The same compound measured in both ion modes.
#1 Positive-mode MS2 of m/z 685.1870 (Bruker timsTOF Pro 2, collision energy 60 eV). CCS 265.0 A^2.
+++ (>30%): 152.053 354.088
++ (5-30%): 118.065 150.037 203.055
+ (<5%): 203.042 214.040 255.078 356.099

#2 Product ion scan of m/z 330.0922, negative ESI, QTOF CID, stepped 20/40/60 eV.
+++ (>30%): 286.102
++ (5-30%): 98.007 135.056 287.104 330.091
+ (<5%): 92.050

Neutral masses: 331.0989 from 685.1870 as [2M+Na]+, 331.0995 from 330.0922 as [M-H]-.
Elemental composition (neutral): C16H17N3O3S
Major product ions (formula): from the [2M+Na]+ precursor, 354.088 C16H17N3NaO3S+; 152.053 C8H10NS+; 150.037 C8H8NS+
Any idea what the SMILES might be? Cc1cnc(C(NC(=O)c2ccc(C(=O)O)c(C)n2)C2CC2)s1
What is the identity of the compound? 6-{[cyclopropyl(5-methyl-1,3-thiazol-2-yl)methyl]carbamoyl}-2-methylpyridine-3-carboxylic acid
